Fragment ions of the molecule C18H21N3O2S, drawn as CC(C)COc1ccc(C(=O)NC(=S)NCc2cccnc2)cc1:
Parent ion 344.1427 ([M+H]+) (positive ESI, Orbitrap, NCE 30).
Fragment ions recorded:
| m/z | rel. int. |
|---|---|
| 151.0323 | 100 |
| 194.1178 | 11 |
| 177.0910 | 11 |
| 109.0757 | 9 |
| 93.0571 | 5 |
| 121.0281 | 4 |
| 344.1438 | 3 |
